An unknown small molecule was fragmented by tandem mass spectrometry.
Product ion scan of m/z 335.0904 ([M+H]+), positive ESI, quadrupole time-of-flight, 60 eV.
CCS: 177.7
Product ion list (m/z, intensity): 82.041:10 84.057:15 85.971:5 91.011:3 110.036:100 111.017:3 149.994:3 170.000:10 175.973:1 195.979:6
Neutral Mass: 334.0824
Precursor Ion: C11H14F3N6OS+
Fragments: 170.000 C3H3F3N3S+, 110.036 C4H4N3O+, 84.057 C3H6N3+
Formula: C11H13F3N6OS
Rdbe: 7
Groups: urea; pyrazole; trifluoromethyl
Smiles: CC(C)Cn1cc(NC(=O)Nc2nnc(C(F)(F)F)s2)cn1
